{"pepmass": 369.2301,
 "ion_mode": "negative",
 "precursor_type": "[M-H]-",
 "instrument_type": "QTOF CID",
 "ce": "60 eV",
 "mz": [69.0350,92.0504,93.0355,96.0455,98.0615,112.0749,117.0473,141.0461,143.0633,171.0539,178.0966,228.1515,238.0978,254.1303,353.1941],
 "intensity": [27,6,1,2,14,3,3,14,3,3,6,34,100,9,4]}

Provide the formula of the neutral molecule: C21H30N4O2
Suggested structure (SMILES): Cc1c(C(C)(C)C)nn(-c2ccccc2)c1NC(=O)N1CCC(C)(O)CC1
So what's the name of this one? N-(3-tert-butyl-4-methyl-1-phenyl-1H-pyrazol-5-yl)-4-hydroxy-4-methylpiperidine-1-carboxamide
